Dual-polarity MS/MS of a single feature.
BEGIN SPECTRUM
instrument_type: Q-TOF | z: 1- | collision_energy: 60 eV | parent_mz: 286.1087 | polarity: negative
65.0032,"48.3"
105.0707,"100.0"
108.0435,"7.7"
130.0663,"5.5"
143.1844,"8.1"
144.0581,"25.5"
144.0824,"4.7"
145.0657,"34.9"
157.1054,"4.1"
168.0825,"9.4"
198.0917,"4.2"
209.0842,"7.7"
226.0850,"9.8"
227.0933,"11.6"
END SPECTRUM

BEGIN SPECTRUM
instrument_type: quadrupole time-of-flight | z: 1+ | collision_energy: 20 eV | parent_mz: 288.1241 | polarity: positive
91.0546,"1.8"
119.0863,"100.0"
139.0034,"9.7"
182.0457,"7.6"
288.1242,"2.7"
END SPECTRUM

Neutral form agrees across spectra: 287.1160 from 286.1087 as [M-H]-; 287.1168 from 288.1241 as [M+H]+.
formula	C16H17NO4
fragments	from the [M+H]+ precursor, 182.0457 C8H8NO4+; 139.0034 C6H3O4+; 119.0863 C9H11+
smiles	Cc1ccc(C)c(CN(C)C(=O)c2cc(C(=O)O)co2)c1
